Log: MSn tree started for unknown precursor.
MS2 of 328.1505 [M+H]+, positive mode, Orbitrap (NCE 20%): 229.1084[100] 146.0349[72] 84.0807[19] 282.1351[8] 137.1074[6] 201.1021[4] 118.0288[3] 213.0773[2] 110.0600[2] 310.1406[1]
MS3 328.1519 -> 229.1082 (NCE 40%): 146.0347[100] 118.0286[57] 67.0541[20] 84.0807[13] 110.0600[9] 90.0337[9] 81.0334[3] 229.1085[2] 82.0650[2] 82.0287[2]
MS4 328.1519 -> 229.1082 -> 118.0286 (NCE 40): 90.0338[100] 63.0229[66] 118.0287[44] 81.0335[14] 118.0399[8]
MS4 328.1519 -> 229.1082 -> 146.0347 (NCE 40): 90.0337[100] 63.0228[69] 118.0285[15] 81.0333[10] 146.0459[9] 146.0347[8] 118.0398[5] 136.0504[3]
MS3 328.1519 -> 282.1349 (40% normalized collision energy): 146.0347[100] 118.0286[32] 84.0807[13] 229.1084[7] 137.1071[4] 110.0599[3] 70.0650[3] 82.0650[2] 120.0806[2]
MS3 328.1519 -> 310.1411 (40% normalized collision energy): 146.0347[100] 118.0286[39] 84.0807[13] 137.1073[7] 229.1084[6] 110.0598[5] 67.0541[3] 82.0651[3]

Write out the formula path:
C15H18N7O2+ -(C3H5N3O)-> C12H13N4O+ -(C5H9N)-> C7H4N3O+
C15H18N7O2+ -(H2N2O)-> C15H16N5O+
C15H18N7O2+ -(H2O)-> C15H16N7O+
Top-ranked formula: C15H17N7O2. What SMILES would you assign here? O=C(c1ccc2n[nH]nc2c1)N1CCCC(n2cc(CO)nn2)C1.
